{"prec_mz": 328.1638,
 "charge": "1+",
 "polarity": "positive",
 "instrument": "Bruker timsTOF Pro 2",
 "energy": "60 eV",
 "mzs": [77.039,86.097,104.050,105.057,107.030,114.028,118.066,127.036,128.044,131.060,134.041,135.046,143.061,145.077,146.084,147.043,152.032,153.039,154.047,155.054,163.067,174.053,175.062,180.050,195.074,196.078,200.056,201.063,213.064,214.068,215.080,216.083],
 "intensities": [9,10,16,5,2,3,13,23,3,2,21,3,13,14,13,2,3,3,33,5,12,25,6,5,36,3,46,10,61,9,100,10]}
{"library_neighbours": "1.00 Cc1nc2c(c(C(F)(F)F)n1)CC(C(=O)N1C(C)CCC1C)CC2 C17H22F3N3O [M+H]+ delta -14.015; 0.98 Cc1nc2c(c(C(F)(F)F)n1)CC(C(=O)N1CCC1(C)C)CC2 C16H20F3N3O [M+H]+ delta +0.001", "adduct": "[M+H]+", "neutral_mass": "327.1558", "candidate_formulas": "C16H20F3N3O (+2.1 ppm), C12H22N7O2P (-2.2 ppm), C14H17N9O (+2.8 ppm), C15H31Cl2NS (+3.4 ppm), C14H25N5S2 (+4.2 ppm); 34 CHNOPSFCl formulas within 10 ppm", "formula": "C16H20F3N3O", "smiles": "Cc1nc2c(c(C(F)(F)F)n1)CC(C(=O)N1CCCCC1)CC2"}
